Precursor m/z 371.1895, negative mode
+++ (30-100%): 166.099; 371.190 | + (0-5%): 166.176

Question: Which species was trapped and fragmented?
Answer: [M-H]-
Question: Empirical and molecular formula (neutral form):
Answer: C20H25FN4O2
Question: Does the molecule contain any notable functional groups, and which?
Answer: urea; benzene ring; pyrrolidine; pyrazole; aryl fluoride
Question: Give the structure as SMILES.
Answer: Cn1nc(C2CCCO2)cc1NC(=O)N1CCCC1Cc1cccc(F)c1
Question: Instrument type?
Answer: Bruker timsTOF Pro 2
Question: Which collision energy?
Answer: 20 eV
Question: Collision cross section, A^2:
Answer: 199.7
